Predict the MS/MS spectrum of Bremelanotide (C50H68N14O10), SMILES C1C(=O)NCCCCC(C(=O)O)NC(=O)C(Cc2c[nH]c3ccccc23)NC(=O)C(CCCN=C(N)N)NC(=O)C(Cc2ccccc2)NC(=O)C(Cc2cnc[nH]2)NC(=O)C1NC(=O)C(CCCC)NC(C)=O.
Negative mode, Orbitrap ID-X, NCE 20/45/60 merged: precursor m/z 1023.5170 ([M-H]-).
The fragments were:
153.0779 999
300.1463 815
108.0563 795
98.0243 675
225.0878 632
242.1142 577
145.0979 546
185.0715 499
